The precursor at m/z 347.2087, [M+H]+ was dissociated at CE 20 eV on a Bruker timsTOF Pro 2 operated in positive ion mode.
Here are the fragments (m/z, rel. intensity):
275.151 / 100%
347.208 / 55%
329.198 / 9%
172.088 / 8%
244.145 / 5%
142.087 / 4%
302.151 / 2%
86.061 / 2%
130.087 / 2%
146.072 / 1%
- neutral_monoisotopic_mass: 346.2005
- Best-matching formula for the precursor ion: C18H27N4O3+
- Annotate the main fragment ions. 329.198 C18H25N4O2+; 275.151 C14H19N4O2+; 172.088 C10H10N3+
- What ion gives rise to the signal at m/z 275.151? C14H19N4O2+
- Losses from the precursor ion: H2O (water) to 329.198
- Neutral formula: C18H26N4O3
- Double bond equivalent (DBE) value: 8
- Identify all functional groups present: amide, aniline nitrogen, nitrile, pyridine, morpholine
- Please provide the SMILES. CN(C)C(=O)COCC1CN(c2nccc(C)c2C#N)CC(C)(C)O1
